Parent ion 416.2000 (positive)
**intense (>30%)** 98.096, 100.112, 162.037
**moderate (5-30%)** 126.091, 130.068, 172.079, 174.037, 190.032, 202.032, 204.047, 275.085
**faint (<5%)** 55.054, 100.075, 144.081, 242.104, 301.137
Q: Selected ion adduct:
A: [M+H]+
Q: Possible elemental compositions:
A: C21H31ClFNO4 (+0.4 ppm), C22H29N3O3S (-0.6 ppm), C24H30ClNO3 (+3.1 ppm), C23H30NO4P (+3.6 ppm); 52 CHNOPSFCl formulas within 5 ppm
Q: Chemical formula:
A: C22H29N3O3S
Q: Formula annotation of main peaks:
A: 275.085 C14H15N2O2S+; 204.047 C11H10NOS+; 202.032 C11H8NOS+; 172.079 C8H14NOS+; 162.037 C9H8NS+; 130.068 C6H12NS+; 100.112 C6H14N+; 98.096 C6H12N+
Q: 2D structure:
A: O=C(CSc1cn(CC(=O)N2CCOCC2)c2ccccc12)N1CCCCCC1
Q: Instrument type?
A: Orbitrap ID-X
Q: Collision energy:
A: NCE 45%
